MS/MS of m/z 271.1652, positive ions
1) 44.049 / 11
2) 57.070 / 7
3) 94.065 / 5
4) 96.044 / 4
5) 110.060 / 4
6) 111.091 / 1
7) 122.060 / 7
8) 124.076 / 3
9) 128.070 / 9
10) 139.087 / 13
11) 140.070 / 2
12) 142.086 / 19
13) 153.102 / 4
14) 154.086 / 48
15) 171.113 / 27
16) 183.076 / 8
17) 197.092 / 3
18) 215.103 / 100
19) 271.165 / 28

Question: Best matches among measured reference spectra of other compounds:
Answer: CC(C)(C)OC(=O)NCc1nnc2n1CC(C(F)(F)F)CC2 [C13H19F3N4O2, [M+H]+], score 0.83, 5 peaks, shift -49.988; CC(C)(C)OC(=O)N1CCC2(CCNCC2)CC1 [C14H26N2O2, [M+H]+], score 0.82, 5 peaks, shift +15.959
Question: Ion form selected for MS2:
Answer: [M+H]+
Question: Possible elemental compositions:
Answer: C13H22N2O4 (-0.1 ppm), C11H24F2N2OS (+0.7 ppm), C8H23ClN6O2 (+3.0 ppm); 6 CHNOPSFCl formulas within 5 ppm
Question: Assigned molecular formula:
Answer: C13H22N2O4
Question: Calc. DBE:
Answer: 4
Question: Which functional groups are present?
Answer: ester, methoxy, secondary amine, carbamate, pyrrolidine
Question: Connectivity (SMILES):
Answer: COC(=O)C1CNCC12CN(C(=O)OC(C)(C)C)C2
Question: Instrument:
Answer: Orbitrap ID-X
Question: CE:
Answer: NCE 20
